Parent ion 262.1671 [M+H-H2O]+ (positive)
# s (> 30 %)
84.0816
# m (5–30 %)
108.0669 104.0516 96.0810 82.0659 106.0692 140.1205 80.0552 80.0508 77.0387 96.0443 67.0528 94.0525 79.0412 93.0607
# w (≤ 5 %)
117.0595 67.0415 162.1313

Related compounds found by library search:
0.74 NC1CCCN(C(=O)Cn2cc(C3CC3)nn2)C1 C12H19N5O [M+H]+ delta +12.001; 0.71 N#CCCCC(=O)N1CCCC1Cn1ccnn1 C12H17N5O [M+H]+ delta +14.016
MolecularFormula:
C13H21N5O2
2D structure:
O=C(CC1(O)CCC1)N1CCCCC1Cc1nn[nH]n1
Instrument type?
Bruker timsTOF Pro 2
Which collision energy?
60 eV
CCS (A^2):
157.3
